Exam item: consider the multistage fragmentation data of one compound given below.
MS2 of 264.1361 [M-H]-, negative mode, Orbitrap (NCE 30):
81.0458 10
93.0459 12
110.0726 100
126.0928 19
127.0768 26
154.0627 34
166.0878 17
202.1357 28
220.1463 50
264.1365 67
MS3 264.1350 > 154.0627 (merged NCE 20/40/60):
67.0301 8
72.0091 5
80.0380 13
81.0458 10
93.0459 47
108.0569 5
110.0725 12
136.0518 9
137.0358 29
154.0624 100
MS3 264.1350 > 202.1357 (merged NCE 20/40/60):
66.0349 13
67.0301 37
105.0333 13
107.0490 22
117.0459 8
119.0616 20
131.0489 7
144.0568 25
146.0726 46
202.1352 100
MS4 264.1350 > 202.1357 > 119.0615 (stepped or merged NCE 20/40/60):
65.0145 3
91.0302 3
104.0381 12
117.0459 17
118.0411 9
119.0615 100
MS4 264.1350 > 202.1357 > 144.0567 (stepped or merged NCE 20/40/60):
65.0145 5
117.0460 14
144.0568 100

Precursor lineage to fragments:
C13H18N3O3- -(C7H10O)-> C6H8N3O2-
C13H18N3O3- -(CH2O3)-> C12H16N3- -(C4H10)-> C8H6N3-
Based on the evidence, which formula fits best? C13H19N3O3
SMILES: CC1(C)CC(C(=O)NC(Cc2cnc[nH]2)C(=O)O)C1
